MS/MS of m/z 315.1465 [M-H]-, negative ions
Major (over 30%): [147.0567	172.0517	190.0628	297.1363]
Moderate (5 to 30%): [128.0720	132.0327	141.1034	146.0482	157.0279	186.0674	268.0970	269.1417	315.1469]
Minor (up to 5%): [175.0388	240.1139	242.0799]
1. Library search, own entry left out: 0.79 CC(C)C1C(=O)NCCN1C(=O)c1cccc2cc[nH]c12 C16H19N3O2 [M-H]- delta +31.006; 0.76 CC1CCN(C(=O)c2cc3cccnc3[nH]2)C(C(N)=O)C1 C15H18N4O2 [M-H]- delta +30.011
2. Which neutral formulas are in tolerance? C16H20N4O3 (+0.7 ppm), C10H26Cl2N6O (-2.3 ppm), C15H25ClN2O3 (-5.0 ppm), C14H19F3N4O (+8.5 ppm); 38 CHNOPSFCl formulas within 10 ppm
3. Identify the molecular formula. C16H20N4O3
4. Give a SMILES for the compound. C(=O)(NC)C1(NC(=O)c2ccc3[nH]c(=O)n(C)c3c2)CCCC1
5. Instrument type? Bruker timsTOF Pro 2
6. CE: 40 eV
7. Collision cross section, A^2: 184.2
